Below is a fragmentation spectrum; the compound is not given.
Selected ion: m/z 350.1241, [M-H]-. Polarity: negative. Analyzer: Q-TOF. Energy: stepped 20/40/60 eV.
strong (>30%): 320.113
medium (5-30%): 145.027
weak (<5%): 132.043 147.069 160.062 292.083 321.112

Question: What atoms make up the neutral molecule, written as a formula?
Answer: C16H16F3N5O
Question: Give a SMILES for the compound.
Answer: c1ccc(C(CO)Nc2ncnc3c2ncn3CC)cc1C(F)(F)F
